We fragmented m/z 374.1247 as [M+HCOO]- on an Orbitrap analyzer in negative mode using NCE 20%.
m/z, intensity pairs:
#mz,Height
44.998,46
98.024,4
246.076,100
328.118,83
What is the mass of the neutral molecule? 329.1263
Predicted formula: C18H19NO5
Molecular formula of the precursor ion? C19H20NO7-
For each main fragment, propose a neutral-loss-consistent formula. 328.118 C18H18NO5-, 246.076 C13H12NO4-
Candidate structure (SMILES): COc1cccc2cc(C(=O)NCC(C)(O)Cc3ccco3)oc12
